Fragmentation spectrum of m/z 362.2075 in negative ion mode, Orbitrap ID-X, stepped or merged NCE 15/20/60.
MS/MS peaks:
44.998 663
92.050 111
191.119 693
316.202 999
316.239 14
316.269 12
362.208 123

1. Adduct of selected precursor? [M+HCOO]-
2. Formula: C18H27N3O2
3. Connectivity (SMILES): CCCCNC(=O)c1cccc(NC(=O)NC2CCCCC2)c1
